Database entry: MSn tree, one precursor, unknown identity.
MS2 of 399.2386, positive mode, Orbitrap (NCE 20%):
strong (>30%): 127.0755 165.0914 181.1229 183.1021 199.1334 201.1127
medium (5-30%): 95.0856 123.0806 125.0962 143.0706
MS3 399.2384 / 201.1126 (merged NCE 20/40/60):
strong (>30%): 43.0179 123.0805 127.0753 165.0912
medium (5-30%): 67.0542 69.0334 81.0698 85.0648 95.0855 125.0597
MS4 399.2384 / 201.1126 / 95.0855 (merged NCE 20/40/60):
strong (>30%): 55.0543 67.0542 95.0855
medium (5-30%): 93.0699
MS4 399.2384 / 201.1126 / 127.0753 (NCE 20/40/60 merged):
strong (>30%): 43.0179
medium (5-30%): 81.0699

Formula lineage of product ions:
C21H35O7+, minus C11H18O3 gives C10H17O4+, minus C3H6O4 gives C7H11+
C21H35O7+, minus C11H18O3 gives C10H17O4+, minus C3H6O2 gives C7H11O2+
What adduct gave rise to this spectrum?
[M+H]+
State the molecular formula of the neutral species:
C21H34O7
What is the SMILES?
CCC(CC1CCC(C(C)C(=O)O)O1)OC(=O)C(C)C1CCC(CC(C)=O)O1
